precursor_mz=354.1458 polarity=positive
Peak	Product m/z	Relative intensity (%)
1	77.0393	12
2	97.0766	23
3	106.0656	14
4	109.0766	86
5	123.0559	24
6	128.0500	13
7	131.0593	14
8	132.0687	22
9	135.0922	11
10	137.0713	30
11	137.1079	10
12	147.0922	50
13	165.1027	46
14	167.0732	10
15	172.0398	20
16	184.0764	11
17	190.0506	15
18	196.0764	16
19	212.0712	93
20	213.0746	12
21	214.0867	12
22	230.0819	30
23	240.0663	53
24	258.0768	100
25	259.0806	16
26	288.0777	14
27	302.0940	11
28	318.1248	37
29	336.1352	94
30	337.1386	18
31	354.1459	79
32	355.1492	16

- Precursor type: [M+H]+
- Candidate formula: C19H19N3O4
- MS2 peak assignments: 336.1352 C19H18N3O3+; 318.1248 C19H16N3O2+; 258.0768 C14H12NO4+; 240.0663 C14H10NO3+; 212.0712 C13H10NO2+; 165.1027 C9H13N2O+; 147.0922 C9H11N2+; 109.0766 C6H9N2+
- What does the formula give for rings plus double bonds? 12
- Substructures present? amide; benzene ring; pyrazole
- Please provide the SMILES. Cc1nn(C)cc1C1OCCC1NC(=O)c1coc(=O)c2ccccc12
- Instrument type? Bruker timsTOF Pro 2
- Collision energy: 20/40/60 eV combined
- CCS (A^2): 181.6
